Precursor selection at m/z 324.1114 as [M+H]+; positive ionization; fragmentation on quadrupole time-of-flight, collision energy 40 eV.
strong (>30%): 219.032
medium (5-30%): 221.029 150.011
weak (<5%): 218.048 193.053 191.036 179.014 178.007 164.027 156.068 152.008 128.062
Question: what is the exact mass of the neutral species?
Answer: 323.1037
Question: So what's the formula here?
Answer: C15H18ClN3O3
Question: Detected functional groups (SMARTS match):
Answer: amide, alcohol, benzene ring, pyrazole, aryl chloride
Question: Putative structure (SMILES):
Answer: n1c(C)c(C(=O)NC(C)(CO)CO)cn1-c1ccc(Cl)cc1
